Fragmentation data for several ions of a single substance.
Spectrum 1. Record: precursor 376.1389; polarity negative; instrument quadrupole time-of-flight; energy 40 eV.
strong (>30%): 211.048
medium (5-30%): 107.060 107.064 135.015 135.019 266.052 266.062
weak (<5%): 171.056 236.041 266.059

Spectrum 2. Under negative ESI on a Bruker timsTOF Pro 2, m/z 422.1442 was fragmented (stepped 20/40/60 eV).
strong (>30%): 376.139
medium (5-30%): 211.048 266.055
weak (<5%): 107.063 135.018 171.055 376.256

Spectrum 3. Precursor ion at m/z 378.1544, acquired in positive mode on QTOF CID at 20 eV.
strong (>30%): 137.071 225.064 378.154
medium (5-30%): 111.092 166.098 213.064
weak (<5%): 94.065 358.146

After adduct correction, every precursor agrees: 377.1462 from 376.1389 as [M-H]-; 377.1460 from 422.1442 as [M+HCOO]-; 377.1471 from 378.1544 as [M+H]+.
Elemental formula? C18H18F3N5O
Top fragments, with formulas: from the [M+H]+ precursor, 225.064 C11H8F3N2+; 213.064 C10H8F3N2+; 166.098 C8H12N3O+; 137.071 C7H9N2O+; 111.092 C6H11N2+
SMILES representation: C(=O)(NCc1ccc(-n2ccc(C(F)(F)F)n2)cc1)N1CCC(C#N)CC1
